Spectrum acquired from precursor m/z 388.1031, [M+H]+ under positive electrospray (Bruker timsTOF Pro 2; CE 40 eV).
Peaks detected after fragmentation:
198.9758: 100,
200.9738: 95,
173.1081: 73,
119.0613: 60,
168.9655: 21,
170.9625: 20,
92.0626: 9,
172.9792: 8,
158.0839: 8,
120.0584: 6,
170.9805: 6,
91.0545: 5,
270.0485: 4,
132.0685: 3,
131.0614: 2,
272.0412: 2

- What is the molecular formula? C19H22BrN3O
- Proposed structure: c12ccccc1nc(C(NCc1cc(Br)ccc1OC)C(C)C)[nH]2
